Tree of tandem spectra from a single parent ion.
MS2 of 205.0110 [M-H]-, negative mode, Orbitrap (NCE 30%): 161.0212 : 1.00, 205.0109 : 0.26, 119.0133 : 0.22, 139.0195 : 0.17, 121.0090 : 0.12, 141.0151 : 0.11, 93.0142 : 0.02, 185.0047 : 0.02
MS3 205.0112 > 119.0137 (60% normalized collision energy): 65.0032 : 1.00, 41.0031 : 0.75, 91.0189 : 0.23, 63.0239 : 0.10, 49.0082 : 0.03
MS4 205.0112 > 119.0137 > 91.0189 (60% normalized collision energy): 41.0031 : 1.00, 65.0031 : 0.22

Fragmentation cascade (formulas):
C8H4F3O3- -(CHF3O)-> C7H3O2- -(CO)-> C6H3O-
Question: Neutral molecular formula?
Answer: C8H5F3O3
Question: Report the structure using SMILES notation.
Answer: O=C(O)c1ccc(C(F)(F)F)c(O)c1
